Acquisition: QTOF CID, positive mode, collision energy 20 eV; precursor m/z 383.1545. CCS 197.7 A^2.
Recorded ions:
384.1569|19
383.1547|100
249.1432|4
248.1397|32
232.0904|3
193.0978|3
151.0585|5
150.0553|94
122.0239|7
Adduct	[M+H]+
Formula	C20H22N4O2S
Rdbe	12
Smiles	c1(CN2CCN(C(=O)c3ccc(OCC)nc3)CC2)nc2ccccc2s1
